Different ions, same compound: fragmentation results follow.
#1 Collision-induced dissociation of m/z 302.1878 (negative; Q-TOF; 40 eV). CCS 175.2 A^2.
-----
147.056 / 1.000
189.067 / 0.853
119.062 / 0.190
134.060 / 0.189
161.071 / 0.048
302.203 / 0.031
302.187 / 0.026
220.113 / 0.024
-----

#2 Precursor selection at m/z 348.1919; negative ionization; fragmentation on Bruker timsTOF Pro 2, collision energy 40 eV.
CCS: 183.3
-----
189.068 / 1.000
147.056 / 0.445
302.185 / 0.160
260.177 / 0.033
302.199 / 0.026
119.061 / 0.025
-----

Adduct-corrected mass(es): 303.1951 from 302.1878 as [M-H]-; 303.1937 from 348.1919 as [M+HCOO]-.
Predicted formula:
C17H25N3O2
Assigned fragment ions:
from the [M-H]- precursor, 189.067 C10H9N2O2-, 161.071 C9H9N2O-, 147.056 C8H7N2O-, 134.060 C8H8NO-, 119.062 C7H7N2-
What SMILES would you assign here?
CC(=O)Nc1cccc(CNC(=O)N(C)CC2CCCC2)c1
